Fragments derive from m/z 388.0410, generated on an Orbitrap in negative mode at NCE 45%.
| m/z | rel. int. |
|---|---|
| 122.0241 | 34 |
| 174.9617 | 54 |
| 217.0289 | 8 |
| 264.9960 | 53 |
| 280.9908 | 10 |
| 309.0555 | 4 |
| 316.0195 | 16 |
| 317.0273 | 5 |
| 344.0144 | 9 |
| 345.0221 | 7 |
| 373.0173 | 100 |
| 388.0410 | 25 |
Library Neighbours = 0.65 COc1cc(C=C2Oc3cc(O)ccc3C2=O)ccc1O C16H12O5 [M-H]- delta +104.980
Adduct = [M-H]-
Candidate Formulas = C17H18ClF2NOS2 (-0.9 ppm), C19H16ClNO4S (-1.5 ppm), C18H8FN7OS (-3.2 ppm); 98 CHNOPSFCl formulas within 5 ppm
Formula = C19H16ClNO4S
Smiles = COc1ccc(Oc2ccc(NS(=O)(=O)c3ccc(Cl)cc3)cc2)cc1
